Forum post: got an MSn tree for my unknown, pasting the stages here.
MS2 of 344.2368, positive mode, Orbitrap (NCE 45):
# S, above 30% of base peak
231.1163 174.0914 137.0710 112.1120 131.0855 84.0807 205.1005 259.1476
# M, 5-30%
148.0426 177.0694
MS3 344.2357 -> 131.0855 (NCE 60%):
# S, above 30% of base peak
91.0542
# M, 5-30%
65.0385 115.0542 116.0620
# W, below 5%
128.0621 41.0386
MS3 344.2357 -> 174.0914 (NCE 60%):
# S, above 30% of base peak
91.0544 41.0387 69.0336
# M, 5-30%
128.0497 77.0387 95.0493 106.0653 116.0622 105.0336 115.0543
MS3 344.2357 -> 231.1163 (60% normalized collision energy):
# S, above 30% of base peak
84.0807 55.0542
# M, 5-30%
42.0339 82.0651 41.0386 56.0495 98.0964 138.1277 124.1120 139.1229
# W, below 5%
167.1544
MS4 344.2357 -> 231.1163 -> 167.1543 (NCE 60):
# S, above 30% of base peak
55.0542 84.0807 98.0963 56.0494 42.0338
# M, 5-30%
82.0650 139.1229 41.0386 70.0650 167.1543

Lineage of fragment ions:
C17H34N3O2S+ -(C7H15N)-> C10H19N2O2S+ -(O2S)-> C10H19N2+
Which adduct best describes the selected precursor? [M+H]+. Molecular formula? C17H33N3O2S. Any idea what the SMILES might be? CC1CC(C)CN(S(=O)(=O)N2CCC(N3CCCCC3)CC2)C1.
